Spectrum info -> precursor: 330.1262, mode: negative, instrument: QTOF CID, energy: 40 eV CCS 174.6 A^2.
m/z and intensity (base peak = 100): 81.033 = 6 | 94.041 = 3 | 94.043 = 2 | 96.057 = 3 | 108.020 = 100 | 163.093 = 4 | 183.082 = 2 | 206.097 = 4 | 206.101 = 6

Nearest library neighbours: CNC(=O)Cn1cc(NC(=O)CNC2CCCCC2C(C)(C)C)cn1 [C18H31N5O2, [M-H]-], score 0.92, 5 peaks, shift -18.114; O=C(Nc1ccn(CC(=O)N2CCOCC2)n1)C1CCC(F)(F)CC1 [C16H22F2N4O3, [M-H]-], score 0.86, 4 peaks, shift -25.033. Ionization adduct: [M-H]-. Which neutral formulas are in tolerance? C17H18FN3O3 (+0.8 ppm), C10H18FN9OS (-1.3 ppm), C14H22ClF4NO (+2.6 ppm), C10H23F2N5OS2 (+6.8 ppm); 54 CHNOPSFCl formulas within 10 ppm. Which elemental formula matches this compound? C17H18FN3O3. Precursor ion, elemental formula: C17H17FN3O3-. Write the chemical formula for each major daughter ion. 163.093 C11H12F-; 108.020 C4H2N3O-; 94.041 C4H4N3-. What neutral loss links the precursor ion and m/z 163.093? C6H5N3O3. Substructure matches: carboxylic acid; amide; benzene ring; pyrazole; aryl fluoride. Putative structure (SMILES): CC1(C)CC1(C(=O)Nc1ccn(CC(=O)O)n1)c1ccc(F)cc1.
